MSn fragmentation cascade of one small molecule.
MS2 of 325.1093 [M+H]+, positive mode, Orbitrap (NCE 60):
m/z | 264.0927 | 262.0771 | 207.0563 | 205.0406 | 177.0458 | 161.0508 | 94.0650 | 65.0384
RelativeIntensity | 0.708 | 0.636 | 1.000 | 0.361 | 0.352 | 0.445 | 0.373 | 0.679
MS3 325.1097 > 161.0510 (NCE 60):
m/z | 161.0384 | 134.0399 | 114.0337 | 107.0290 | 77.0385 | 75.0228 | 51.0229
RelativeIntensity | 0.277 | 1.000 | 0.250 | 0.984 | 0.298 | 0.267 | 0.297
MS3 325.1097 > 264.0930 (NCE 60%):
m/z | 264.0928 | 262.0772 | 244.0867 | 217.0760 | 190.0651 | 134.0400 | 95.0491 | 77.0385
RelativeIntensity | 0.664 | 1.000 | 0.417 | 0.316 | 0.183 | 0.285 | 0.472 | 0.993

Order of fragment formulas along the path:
C17H14FN4O2+ -(CH3NO2)-> C16H11FN3+
formula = C17H13FN4O2
smiles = OC(=O)c1ccccc1Nc1nc(Nc2ccccc2)ncc1F
